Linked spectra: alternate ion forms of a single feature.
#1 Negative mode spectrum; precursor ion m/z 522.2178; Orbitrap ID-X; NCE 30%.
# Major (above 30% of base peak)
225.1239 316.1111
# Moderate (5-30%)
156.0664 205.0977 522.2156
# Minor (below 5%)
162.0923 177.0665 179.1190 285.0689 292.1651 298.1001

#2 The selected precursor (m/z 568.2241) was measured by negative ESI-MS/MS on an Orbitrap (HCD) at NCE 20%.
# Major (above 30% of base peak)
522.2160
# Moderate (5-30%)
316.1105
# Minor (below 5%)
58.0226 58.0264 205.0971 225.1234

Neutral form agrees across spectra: 523.2251 from 522.2178 as [M-H]-; 523.2259 from 568.2241 as [M+HCOO]-.
1. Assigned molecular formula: C27H33N5O4S
2. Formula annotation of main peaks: from the [M+HCOO]- precursor, 522.2160 C27H32N5O4S-, 225.1234 C11H17N2O3-
3. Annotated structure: N(Cc1ccc(-c2scnc2C)cc1)C(=O)C1CC(O)CN1C(=O)C(NC(=O)C1(C#N)CC1)C(C)(C)C
